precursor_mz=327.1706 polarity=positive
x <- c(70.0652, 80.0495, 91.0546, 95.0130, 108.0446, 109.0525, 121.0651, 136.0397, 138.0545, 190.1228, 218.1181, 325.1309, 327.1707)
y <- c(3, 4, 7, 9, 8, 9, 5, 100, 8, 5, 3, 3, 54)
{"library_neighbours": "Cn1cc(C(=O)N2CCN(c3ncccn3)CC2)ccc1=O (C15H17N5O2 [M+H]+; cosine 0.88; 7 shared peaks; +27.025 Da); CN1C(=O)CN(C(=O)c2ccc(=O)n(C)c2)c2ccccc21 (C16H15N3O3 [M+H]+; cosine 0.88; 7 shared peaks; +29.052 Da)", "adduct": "[M+H]+", "neutral_mass": "326.1630", "formula": "C19H22N2O3", "smiles": "COc1ccccc1CC1CCCN1C(=O)c1ccc(=O)n(C)c1", "instrument": "Bruker timsTOF Pro 2", "collision_energy": "20/40/60 eV combined", "ccs": "172.5"}
